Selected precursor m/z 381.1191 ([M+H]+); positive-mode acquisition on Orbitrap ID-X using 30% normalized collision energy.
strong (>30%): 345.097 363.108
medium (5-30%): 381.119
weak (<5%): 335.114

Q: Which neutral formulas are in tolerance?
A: C15H21FO10 (-0.1 ppm), C19H16N4O5 (-0.6 ppm), C16H20ClF3N2O3 (+1.0 ppm), C13H21ClF4N2O4 (-2.0 ppm), C14H16F4N4O4 (+2.8 ppm); 72 CHNOPSFCl formulas within 5 ppm
Q: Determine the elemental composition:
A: C19H16N4O5
Q: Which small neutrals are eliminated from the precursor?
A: H2O (water) to 363.108; H4O2 (two waters) to 345.097
Q: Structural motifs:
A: carboxylic acid; phenol; aniline nitrogen; benzene ring; pyrimidine
Q: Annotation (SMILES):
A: C(C(=O)O)c1ccc(Nc2nccc(Nc3ccc(O)c(C(=O)O)c3)n2)cc1
